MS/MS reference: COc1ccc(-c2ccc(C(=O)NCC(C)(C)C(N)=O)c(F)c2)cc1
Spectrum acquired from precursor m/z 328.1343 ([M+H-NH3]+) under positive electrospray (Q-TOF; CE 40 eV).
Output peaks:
strong (>30%): 229.067
medium (5-30%): 186.048 201.072
weak (<5%): 170.054 214.043
CCS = 178.8
